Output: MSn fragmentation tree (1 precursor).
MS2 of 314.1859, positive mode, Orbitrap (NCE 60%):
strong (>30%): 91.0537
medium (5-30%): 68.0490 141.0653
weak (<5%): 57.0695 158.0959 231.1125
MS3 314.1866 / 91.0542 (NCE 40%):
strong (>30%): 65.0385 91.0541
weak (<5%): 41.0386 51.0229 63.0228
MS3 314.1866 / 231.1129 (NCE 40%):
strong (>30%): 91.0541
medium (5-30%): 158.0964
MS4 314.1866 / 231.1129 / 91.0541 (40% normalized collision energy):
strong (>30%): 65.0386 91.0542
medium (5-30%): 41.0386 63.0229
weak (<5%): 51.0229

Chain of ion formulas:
C18H24N3O2+, minus C11H17N3O2 gives C7H7+
C18H24N3O2+, minus C5H9N gives C13H15N2O2+, minus C6H8N2O2 gives C7H7+
ADDUCT: [M+H]+
FORMULA: C18H23N3O2
SMILES: CC(C)(C)OC(=O)N1CC2CC1C(C#N)N2Cc1ccccc1
